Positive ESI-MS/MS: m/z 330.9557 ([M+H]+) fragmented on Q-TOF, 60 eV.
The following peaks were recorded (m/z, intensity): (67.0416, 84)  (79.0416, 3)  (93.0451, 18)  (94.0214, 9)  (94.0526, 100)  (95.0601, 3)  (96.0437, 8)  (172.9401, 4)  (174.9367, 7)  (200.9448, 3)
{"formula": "C11H8BrFN2O2S", "smiles": "O=S(=O)(Nc1ccncc1)c1ccc(F)c(Br)c1"}
